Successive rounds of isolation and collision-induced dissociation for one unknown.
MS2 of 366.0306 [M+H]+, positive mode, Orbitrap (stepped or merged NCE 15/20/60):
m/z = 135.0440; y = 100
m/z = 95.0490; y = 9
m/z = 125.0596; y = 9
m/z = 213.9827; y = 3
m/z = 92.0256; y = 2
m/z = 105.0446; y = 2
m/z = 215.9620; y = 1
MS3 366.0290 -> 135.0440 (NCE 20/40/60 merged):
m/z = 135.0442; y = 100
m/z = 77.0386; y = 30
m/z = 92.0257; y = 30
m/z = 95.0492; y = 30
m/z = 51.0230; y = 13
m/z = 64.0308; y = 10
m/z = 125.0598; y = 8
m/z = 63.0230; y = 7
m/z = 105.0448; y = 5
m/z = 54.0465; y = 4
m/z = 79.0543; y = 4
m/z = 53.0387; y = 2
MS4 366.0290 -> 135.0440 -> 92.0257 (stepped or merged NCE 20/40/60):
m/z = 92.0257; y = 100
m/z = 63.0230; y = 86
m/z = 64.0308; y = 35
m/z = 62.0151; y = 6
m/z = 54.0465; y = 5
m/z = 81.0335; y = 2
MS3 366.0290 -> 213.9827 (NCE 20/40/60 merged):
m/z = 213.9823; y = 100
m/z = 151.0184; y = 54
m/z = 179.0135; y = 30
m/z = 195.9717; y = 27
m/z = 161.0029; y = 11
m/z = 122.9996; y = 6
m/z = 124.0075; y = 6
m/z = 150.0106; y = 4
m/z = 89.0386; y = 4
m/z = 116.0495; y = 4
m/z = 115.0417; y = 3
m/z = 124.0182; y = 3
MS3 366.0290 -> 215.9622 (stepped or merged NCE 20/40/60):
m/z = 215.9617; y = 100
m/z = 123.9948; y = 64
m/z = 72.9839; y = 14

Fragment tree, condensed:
C17H14Cl2NO4+ -(C9H7Cl2NO2)-> C8H7O2+ -(C2H3O)-> C6H4O+
C17H14Cl2NO4+ -(C8H8O3)-> C9H6Cl2NO+
C17H14Cl2NO4+ -(C9H10O2)-> C8H4Cl2NO2+
formula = C17H13Cl2NO4
class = Carbonyl compounds
smiles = COc1ccc(C(=O)CC2(O)C(=O)Nc3c(Cl)ccc(Cl)c32)cc1
name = YK-4-279
